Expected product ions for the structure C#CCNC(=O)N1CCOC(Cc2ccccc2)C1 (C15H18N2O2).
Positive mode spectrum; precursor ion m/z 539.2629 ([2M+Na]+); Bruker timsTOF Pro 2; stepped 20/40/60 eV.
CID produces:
peak_mz	I(rel)
198.1294	3
207.0418	4
208.0361	3
281.1253	100
